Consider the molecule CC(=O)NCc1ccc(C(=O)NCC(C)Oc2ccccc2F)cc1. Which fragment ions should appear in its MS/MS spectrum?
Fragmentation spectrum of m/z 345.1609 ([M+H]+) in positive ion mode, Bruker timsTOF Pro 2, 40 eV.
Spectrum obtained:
m/z 89.039 (I 44)
m/z 106.066 (I 143)
m/z 134.060 (I 229) <C8H8NO+>
m/z 146.097 (I 31)
m/z 148.076 (I 60) <C9H10NO+>
m/z 174.092 (I 25) <C11H12NO+>
m/z 176.071 (I 1000)
